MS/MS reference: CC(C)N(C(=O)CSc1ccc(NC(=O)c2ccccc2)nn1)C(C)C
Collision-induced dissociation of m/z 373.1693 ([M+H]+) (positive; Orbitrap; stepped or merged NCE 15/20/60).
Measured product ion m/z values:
[95.0490,2.7]; [102.1276,2.2]; [105.0334,66.8]; [141.0116,11.1];
[244.0540,22.4]; [272.0490,100.0]; [373.1693,13.9]
